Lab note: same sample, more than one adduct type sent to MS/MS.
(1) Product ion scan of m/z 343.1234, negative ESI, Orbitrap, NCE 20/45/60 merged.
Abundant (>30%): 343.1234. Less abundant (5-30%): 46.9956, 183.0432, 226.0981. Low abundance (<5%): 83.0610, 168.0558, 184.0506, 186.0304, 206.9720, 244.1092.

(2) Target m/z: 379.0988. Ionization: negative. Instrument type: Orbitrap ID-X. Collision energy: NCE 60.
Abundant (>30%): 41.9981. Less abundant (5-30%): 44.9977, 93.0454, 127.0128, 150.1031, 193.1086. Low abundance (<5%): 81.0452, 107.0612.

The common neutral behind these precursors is 344.1307 from 343.1234 as [M-H]-, 344.1294 from 379.0988 as [M+Cl]-.
What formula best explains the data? C17H20N4O2S. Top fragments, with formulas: from the [M+Cl]- precursor, 41.9981 CNO-. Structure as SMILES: CSCCNC(=O)c1cc(-c2ccco2)nc2c1cnn2C(C)C.
